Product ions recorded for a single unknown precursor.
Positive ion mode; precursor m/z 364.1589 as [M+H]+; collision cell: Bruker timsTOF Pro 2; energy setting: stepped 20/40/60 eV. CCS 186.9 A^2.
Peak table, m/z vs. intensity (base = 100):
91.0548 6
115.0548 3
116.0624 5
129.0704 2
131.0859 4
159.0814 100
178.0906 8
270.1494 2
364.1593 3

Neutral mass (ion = [M+H]+): 364.1589 - 1.0073 = 363.1516 Da.
Taking C19H25NO4S from the 71 candidates at 10 ppm (+3.3 ppm error, RDBE 8).
Observed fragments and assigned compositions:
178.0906 C7H16NO2S+, loss of C12H10O2
159.0814 C11H11O+, loss of C8H15NO3S
131.0859 C10H11+, loss of C9H15NO4S
116.0624 C9H8+, loss of C10H18NO4S
115.0548 C9H7+, loss of C10H19NO4S
The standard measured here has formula C19H25NO4S and structure CCCN(C(=O)Cc1coc2c(C)c(C)ccc12)C1CCS(=O)(=O)C1.
